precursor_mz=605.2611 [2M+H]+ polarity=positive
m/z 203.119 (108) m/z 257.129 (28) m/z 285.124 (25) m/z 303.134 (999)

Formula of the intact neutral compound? C16H18N2O4. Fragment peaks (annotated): 303.134 C16H19N2O4+; 203.119 C12H15N2O+. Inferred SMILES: C1CCCC(=O)N1c1cccc(N2CC(C(=O)O)CC2=O)c1. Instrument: Bruker timsTOF Pro 2. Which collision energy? 20/40/60 eV combined. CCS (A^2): 229.1.
